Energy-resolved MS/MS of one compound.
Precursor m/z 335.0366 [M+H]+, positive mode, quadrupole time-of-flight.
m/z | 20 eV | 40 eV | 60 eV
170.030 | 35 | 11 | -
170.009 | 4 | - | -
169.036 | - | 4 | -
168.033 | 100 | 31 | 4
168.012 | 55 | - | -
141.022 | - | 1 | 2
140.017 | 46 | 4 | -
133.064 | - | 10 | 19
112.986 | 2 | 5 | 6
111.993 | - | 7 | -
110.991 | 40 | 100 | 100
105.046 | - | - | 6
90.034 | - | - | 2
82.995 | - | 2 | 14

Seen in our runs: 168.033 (C7H7ClN3+) tops the low-energy scan, 110.991 (C5H3OS+) tops the high-energy scan.
Q: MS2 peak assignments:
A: 168.033 C7H7ClN3+, 168.012 C7H6NO2S+, 140.017 C6H6NOS+, 110.991 C5H3OS+, 82.995 C4H3S+
Q: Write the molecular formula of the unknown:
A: C14H11ClN4O2S
Q: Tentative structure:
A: C(=O)(NCC(=O)Nc1n[nH]c2c(Cl)cccc12)c1ccsc1
